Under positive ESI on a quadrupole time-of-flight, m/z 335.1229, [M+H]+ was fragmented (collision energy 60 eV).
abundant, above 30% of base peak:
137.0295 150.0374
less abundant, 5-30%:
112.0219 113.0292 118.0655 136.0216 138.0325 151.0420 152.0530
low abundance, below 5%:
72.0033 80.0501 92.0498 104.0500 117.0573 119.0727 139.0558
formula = C17H19FN2O2S
groups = amide; methoxy; benzene ring; thiazole; aryl fluoride
smiles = c1c(CC(=O)NC(c2nc(C)cs2)C2CC2)ccc(OC)c1F
name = N-[cyclopropyl(4-methyl-1,3-thiazol-2-yl)methyl]-2-(3-fluoro-4-methoxyphenyl)acetamide
